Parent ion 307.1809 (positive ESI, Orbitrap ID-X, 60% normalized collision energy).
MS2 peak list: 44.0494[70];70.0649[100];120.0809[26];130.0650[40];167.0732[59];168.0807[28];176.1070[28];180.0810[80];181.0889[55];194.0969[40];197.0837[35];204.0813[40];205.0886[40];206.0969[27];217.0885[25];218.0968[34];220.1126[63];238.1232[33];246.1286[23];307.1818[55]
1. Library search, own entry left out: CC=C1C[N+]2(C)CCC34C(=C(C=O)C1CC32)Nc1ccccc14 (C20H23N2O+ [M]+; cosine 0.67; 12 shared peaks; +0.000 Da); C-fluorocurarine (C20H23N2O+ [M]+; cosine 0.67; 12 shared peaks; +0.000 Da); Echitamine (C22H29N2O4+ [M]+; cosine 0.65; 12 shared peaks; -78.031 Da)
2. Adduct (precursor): [M+H]+
3. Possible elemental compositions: C12H24ClFN6 (+0.4 ppm), C20H22N2O (+1.3 ppm), C17H23FN2O2 (-2.4 ppm), C10H23FN8S (-4.6 ppm); 10 CHNOPSFCl formulas within 5 ppm
4. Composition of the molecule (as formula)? C20H22N2O
5. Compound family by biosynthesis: Alkaloids / Tryptophan alkaloids
6. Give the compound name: Koumine
7. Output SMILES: C=CC12CN(C)C3CC14C(=Nc1ccccc14)C1CC2C3CO1
